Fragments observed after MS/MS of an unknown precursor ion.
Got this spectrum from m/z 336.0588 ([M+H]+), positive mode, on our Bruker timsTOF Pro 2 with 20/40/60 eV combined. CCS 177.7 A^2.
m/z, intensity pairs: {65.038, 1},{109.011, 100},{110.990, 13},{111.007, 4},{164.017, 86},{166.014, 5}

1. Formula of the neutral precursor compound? C13H13N5O2S2
2. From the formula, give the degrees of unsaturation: 10
3. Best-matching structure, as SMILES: Cc1nnc(SCc2ncc(-c3cccs3)o2)n1CC(N)=O
